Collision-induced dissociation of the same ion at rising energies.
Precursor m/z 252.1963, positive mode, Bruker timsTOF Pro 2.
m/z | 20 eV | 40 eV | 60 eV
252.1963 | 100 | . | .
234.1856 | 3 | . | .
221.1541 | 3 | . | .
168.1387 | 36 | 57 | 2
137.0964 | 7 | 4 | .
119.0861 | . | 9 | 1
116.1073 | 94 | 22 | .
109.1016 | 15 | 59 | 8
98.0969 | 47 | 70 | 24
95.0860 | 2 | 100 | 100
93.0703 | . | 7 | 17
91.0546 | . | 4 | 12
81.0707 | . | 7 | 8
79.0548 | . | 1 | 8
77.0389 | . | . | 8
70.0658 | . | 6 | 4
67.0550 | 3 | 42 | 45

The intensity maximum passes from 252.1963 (C15H26NO2+) at low energy to 95.0860 (C7H11+) at high energy.
1. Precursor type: [M+H]+
2. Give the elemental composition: C15H25NO2
3. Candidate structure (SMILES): CN(C(=O)CC1CC2CCC1C2)C1(CO)CCC1
